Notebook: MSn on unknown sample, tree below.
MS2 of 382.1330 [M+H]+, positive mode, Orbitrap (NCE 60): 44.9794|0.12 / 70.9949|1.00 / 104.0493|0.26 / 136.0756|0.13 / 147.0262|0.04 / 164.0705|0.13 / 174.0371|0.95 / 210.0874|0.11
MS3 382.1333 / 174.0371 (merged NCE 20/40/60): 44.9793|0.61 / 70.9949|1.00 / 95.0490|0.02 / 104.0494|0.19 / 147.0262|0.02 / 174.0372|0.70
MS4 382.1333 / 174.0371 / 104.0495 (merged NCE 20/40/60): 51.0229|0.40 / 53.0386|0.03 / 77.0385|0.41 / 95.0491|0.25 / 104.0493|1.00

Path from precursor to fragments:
C19H20N5O2S+, minus C9H12N4O2 gives C10H8NS+
FORMULA	C19H19N5O2S
SMILES	C1COCCN1c1ccc(C(=O)NCc2csc(-c3ccccc3)n2)nn1
